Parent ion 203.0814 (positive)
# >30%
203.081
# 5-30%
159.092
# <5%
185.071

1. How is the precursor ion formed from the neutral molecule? [M+H]+
2. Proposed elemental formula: C11H10N2O2
3. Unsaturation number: 8
4. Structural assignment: Cn1cc(-c2cccc(C(=O)O)c2)cn1
5. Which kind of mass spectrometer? Orbitrap ID-X
6. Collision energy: NCE 20%
